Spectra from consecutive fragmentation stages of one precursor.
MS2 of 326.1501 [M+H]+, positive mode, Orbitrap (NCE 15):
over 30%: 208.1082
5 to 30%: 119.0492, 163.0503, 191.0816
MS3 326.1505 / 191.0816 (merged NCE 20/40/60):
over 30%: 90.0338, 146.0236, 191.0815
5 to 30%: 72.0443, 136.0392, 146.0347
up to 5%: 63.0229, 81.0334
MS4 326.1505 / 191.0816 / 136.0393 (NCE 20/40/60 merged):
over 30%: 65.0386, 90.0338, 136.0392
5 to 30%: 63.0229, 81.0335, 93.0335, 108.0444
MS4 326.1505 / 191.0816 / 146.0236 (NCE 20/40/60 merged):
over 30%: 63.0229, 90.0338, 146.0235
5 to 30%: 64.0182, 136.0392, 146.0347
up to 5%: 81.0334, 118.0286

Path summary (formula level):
C18H20N3O3+, minus C8H9NO gives C10H11N2O2+, minus C3H5N gives C7H6NO2+
C18H20N3O3+, minus C8H9NO gives C10H11N2O2+, minus C2H7N gives C8H4NO2+
1. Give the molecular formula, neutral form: C18H19N3O3
2. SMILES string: CN(C)C(=O)c1cccc(NC(=O)NC2COc3ccccc32)c1
